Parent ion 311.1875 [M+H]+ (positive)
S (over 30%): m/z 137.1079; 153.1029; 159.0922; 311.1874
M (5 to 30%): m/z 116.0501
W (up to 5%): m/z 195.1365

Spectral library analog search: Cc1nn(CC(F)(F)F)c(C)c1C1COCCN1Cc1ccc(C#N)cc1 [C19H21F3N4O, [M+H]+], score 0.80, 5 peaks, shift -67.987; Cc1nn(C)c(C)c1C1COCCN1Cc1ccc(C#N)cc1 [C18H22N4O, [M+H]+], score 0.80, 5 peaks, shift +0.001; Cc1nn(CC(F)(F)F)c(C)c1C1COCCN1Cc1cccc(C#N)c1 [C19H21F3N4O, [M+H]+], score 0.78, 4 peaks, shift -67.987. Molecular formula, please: C18H22N4O. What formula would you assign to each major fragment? 195.1365 C10H17N3O+; 159.0922 C10H11N2+; 153.1029 C8H13N2O+; 137.1079 C8H13N2+; 116.0501 C8H6N+. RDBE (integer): 10. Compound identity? 3-{[3-(1,3,5-trimethyl-1H-pyrazol-4-yl)morpholin-4-yl]methyl}benzonitrile. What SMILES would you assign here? n1(C)nc(C)c(C2COCCN2Cc2cccc(C#N)c2)c1C. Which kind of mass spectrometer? Bruker timsTOF Pro 2. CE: 20 eV. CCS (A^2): 176.9.
